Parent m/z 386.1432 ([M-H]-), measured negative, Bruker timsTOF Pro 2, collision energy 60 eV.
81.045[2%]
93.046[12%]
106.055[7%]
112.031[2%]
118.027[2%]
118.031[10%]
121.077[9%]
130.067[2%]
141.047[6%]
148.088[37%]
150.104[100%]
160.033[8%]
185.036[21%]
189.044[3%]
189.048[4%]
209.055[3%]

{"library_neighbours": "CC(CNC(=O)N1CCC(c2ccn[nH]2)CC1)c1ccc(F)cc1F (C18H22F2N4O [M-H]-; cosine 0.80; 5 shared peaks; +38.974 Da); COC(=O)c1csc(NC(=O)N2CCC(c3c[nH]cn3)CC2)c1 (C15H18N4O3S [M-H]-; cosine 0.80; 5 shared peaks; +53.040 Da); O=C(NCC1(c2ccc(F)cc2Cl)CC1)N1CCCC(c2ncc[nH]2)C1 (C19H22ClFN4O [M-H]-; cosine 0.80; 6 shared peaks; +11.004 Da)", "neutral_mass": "387.1507", "candidate_formulas": "C19H19F2N5O2 (-0.5 ppm), C22H21N5S (-3.3 ppm), C22H26FNS2 (+3.6 ppm), C13H22ClN9O3 (-7.6 ppm), C14H19F2N7O4 (+9.9 ppm); 95 CHNOPSFCl formulas within 10 ppm", "formula": "C19H19F2N5O2", "groups": "amide; benzene ring; piperidine; pyrazole", "smiles": "O=C(c1c[nH]nc1-c1cccc(OC(F)F)c1)N1CCC(c2ccn[nH]2)CC1"}
